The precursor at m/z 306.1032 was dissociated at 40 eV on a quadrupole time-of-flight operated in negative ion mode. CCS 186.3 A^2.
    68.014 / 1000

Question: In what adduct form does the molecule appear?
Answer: [M-H]-
Question: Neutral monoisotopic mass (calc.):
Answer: 307.1103
Question: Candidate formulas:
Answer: C13H17N5O2S (+0.6 ppm), C12H19ClFN3O3 (+1.9 ppm), C10H18FN5O3S (-3.1 ppm), C8H12F3N9O (-4.0 ppm), C9H17N5O7 (-7.6 ppm); 40 CHNOPSFCl formulas within 10 ppm
Question: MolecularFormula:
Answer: C13H17N5O2S
Question: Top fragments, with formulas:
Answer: 68.014 C3H2NO-
Question: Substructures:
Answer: lactam
Question: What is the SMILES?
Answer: CCCN1CC(CNc2nnc(-c3ccon3)s2)CC1=O
